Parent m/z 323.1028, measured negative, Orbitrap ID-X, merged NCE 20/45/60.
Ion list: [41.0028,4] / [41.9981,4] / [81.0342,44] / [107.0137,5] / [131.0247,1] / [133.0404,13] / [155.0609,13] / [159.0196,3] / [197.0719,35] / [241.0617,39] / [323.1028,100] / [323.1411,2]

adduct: [M-H]-
formula: C18H16N2O4
smiles: Cc1ccc(C(=O)Nc2ccccc2NC(=O)c2ccc(C)o2)o1
